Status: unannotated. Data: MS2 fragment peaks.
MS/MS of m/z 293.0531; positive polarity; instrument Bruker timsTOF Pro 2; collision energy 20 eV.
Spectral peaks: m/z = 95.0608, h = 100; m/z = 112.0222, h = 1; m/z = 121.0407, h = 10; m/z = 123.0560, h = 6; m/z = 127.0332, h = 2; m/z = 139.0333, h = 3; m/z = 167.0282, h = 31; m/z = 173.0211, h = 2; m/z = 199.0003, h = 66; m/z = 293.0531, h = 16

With [M+H]+ as the ion type, we get M = 293.0531 - 1.0073 = 292.0458.
Accurate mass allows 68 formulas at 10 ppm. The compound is C12H12N4OS2 (+2.0 ppm, 9 rings plus double bonds).
Candidate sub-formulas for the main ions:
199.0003 C7H7N2OS2+, loss of C5H6N2
167.0282 C7H7N2OS+, loss of C5H6N2S
123.0560 C6H7N2O+, loss of C6H6N2S2
121.0407 C6H5N2O+, loss of C6H8N2S2
95.0608 C5H7N2+, loss of C7H6N2OS2
Which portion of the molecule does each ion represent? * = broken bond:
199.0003 *C(=O)CSc1nnc(C2CC2)s1
167.0282 *SCC(=O)Nc1ccncc1
123.0560 *C(=O)Nc1ccncc1
121.0407 *C(=O)Nc1ccncc1
Identified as 2-[(5-cyclopropyl-1,3,4-thiadiazol-2-yl)sulfanyl]-N-(pyridin-4-yl)acetamide (C12H12N4OS2); SMILES: O=C(CSc1nnc(C2CC2)s1)Nc1ccncc1
